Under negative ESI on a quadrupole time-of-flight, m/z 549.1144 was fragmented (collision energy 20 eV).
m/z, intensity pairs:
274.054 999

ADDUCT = [2M-H]-
NEUTRAL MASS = 275.0616
FORMULA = C14H13NO3S
PRECURSOR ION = C28H25N2O6S2-
